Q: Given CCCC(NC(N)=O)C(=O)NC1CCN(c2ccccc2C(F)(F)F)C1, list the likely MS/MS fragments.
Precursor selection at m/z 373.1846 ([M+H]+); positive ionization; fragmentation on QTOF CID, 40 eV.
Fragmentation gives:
|mz|I(rel)|
|:---|:---|
|72.081|8|
|115.087|7|
|148.057|5|
|154.047|5|
|154.066|12|
|168.063|9|
|171.093|8|
|174.066|22|
|194.079|53|
|200.083|6|
|211.105|11|
|214.085|100|
|231.111|26|
|239.100|14|
|259.106|7|
|270.161|26|
CCS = 182.5
